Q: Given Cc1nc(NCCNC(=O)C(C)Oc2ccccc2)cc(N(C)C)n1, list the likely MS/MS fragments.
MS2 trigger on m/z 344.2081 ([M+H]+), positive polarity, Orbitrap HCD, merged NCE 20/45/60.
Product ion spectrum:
123.0789 / 113, 152.1054 / 259, 153.1133 / 118, 165.1134 / 248, 177.1134 / 116, 178.1212 / 153
179.1291 / 128, 344.2077 / 1000
